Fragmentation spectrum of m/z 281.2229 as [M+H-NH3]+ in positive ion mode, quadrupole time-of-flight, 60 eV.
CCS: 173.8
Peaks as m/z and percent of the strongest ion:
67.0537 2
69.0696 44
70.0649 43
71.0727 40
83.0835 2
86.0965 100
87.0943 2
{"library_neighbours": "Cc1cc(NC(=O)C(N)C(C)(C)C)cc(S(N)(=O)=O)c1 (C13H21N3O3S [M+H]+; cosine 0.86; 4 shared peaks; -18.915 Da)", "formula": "C16H31N3O2", "fragments": "86.0965 C5H12N+; 70.0649 C4H8N+; 69.0696 C5H9+", "smiles": "C1CCCCCC(CNC(=O)NC(C(N)=O)C(C)(C)C)C1"}
